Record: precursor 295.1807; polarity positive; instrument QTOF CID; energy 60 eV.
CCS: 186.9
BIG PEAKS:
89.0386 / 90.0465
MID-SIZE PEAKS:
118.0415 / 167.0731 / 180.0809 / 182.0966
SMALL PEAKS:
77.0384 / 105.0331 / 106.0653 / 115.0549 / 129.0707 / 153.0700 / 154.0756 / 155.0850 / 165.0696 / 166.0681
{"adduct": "[M+H]+", "formula": "C19H22N2O", "fragments": "182.0966 C13H12N+, 180.0809 C13H10N+, 167.0731 C12H9N+, 155.0850 C12H11+, 118.0415 C8H6O+, 90.0465 C7H6+, 89.0386 C7H5+, 77.0384 C6H5+", "diagnostic_ions": "77.0384 = phenyl", "groups": "amide; secondary amine; benzene ring", "smiles": "O=C(Nc1ccccc1)c1ccc(CNC2CCCC2)cc1"}
